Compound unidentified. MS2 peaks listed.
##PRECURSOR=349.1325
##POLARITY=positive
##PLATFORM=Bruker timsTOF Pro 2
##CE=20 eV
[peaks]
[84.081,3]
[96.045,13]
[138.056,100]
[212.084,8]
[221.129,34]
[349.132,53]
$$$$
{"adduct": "[M+H]+", "precursor_ion": "C18H22ClN2O3+", "diagnostic_ions": "84.081 = tetrahydropyridinium (piperidine type)", "formula": "C18H21ClN2O3", "groups": "amide, benzene ring, piperidine, aryl chloride", "name": "4-(2-chlorophenoxy)-1-(3-ethyl-5-methyl-1,2-oxazole-4-carbonyl)piperidine", "smiles": "CCc1noc(C)c1C(=O)N1CCC(Oc2ccccc2Cl)CC1"}
